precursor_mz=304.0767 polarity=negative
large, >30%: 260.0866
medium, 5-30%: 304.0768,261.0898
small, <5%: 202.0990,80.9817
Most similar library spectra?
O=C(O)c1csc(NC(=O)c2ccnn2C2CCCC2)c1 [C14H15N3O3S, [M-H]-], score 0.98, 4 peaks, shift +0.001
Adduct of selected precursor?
[M-H]-
What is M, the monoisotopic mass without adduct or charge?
305.0834
Formula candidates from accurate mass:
C14H15N3O3S (+1.8 ppm), C11H22ClF2NS2 (-3.4 ppm), C9H22Cl2N3O2P (+4.3 ppm), C16H16ClNO3 (+6.9 ppm); 52 CHNOPSFCl formulas within 10 ppm
MolecularFormula:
C14H15N3O3S
Annotated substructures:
carboxylic acid; amide; thiophene; pyrazole
In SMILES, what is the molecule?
C1CCC1Cn1nccc1C(=O)Nc1cc(C(=O)O)cs1
Instrument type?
Bruker timsTOF Pro 2
Energy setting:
20 eV
Collision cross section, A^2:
171.0
